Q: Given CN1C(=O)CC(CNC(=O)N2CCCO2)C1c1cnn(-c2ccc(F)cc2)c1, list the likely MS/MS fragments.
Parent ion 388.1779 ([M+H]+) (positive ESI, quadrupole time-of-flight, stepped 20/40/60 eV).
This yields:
big peaks: 213.0831 [C13H10FN2+]; 260.1205 [C14H15FN3O+]; 272.1204 [C15H15FN3O+]; 315.1263 [C16H16FN4O2+]
mid-size peaks: 110.0607; 129.0665 [C5H9N2O2+]; 186.0698 [C12H9FN+]; 199.0684 [C12H8FN2+]; 200.0750; 201.0830 [C12H10FN2+]; 215.0988 [C13H12FN2+]; 241.0781 [C14H10FN2O+]
